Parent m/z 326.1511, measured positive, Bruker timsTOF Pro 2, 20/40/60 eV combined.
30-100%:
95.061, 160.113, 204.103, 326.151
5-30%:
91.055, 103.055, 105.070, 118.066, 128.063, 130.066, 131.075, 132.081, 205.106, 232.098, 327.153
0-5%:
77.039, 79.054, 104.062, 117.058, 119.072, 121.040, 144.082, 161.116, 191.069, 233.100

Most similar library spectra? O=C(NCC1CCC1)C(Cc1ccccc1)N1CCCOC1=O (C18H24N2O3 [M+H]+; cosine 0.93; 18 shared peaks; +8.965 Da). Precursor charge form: [M+H]+. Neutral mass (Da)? 325.1426. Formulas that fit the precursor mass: C12H21F2N3O5 (-3.4 ppm), C18H19N3O3 (+3.6 ppm), C18H19F4N (-4.7 ppm), C15H23N3O3S (-6.7 ppm), C23H19NO (-8.7 ppm); 36 CHNOPSFCl formulas within 10 ppm. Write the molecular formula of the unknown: C18H19N3O3. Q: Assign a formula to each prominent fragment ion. 204.103 C12H14NO2+; 160.113 C11H14N+; 95.061 C5H7N2+. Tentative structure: O=C(Nc1ccncc1)C(Cc1ccccc1)N1CCCOC1=O. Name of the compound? 2-(2-oxo-1,3-oxazinan-3-yl)-3-phenyl-N-(pyridin-4-yl)propanamide.
